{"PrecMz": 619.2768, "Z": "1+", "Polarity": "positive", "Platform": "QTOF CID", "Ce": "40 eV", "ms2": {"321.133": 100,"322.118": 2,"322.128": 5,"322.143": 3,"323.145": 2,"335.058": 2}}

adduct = [2M+Na]+
formula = C16H18N4O2
